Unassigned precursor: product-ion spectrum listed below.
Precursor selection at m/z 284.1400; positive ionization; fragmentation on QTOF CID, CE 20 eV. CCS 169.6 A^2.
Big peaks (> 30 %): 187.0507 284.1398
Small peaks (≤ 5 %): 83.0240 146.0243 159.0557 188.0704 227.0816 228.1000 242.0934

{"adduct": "[M+H]+", "formula": "C16H17N3O2", "smiles": "C=CCN(CC=C)C(=O)c1ccc(-c2nc(C)no2)cc1", "name": "4-(3-methyl-1,2,4-oxadiazol-5-yl)-N,N-bis(prop-2-en-1-yl)benzamide"}
